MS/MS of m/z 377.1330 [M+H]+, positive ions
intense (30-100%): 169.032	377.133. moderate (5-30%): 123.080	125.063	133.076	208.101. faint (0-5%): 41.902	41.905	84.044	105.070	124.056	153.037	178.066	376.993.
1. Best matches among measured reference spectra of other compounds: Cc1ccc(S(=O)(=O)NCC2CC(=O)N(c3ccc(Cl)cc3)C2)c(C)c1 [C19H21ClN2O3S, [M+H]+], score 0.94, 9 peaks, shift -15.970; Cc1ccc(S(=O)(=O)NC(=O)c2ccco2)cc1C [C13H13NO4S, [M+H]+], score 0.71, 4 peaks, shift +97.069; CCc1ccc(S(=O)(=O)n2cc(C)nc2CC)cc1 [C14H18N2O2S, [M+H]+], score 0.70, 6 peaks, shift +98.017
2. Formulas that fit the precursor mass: C19H21FN2O3S (+0.1 ppm), C9H19F3N8O3S (+1.1 ppm), C22H17F5 (+1.8 ppm), C19H24ClF3S (+4.8 ppm), C14H24N4O4S2 (+4.9 ppm); 67 CHNOPSFCl formulas within 5 ppm
3. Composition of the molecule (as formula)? C19H21FN2O3S
4. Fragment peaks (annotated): 169.032 C8H9O2S+
5. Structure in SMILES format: Cc1ccc(S(=O)(=O)NCC2CC(=O)N(c3ccc(F)cc3)C2)cc1C
6. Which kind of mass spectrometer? Orbitrap ID-X
7. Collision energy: NCE 20%
